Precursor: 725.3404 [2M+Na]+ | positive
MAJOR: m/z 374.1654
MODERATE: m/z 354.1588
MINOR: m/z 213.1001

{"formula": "C18H23F2N3O2", "rdbe": "8", "name": "(1R,9R)-N-(4,4-difluorocyclohexyl)-6-oxo-7,11-diazatricyclo[7.3.1.0,2,7]trideca-2,4-diene-11-carboxamide", "smiles": "O=C(NC1CCC(F)(F)CC1)N1CC2CC(C1)c1cccc(=O)n1C2", "instrument": "Bruker timsTOF Pro 2", "collision_energy": "60 eV", "ccs": "256.4"}
